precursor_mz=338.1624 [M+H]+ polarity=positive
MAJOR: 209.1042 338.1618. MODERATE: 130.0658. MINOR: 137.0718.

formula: C18H19N5O2
fragments: 209.1042 C9H13N4O2+, 130.0658 C9H8N+
smiles: CC(NC(=O)c1cc(N2CCOCC2)ncn1)c1ccc(C#N)cc1
name: N-[1-(4-cyanophenyl)ethyl]-6-(morpholin-4-yl)pyrimidine-4-carboxamide
instrument: Bruker timsTOF Pro 2
collision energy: 20 eV
